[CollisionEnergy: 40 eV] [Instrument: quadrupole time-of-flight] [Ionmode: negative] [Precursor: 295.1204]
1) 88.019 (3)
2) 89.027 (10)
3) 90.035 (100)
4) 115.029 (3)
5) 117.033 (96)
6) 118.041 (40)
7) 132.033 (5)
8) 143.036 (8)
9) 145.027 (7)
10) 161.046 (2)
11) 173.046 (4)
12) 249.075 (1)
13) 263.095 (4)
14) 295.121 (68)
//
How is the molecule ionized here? [M-H]-. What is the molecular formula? C16H16N4O2. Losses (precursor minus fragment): CH4O (methanol) to 263.095. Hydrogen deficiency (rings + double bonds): 11. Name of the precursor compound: N-{[2-(methoxymethyl)phenyl]methyl}-1H-1,2,3-benzotriazole-5-carboxamide. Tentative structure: COCc1ccccc1CNC(=O)c1ccc2[nH]nnc2c1.
